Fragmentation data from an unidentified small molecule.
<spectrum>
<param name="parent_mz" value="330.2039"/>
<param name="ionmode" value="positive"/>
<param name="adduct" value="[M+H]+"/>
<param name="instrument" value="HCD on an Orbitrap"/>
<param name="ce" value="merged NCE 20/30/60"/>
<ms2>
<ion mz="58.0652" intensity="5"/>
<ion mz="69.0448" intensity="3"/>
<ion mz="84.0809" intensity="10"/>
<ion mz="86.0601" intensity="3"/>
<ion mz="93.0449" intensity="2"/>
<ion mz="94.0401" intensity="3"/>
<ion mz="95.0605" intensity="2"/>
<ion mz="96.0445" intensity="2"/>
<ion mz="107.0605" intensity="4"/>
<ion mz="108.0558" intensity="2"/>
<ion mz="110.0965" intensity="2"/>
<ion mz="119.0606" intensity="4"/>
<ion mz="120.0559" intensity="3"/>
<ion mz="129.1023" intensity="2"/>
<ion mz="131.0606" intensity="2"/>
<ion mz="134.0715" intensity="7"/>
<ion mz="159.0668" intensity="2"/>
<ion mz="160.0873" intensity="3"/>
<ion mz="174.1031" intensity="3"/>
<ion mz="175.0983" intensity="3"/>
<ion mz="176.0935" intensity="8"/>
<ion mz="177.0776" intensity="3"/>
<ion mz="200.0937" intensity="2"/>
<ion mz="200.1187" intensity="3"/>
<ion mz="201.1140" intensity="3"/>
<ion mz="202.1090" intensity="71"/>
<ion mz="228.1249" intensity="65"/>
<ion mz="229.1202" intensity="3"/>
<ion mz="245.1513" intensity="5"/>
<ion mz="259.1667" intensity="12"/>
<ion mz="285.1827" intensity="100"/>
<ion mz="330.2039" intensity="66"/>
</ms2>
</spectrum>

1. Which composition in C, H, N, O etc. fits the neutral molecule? C16H23N7O
2. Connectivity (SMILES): Cc1cc(-n2cccn2)nc(N2CCN(C(C)(C)C(N)=O)CC2)n1
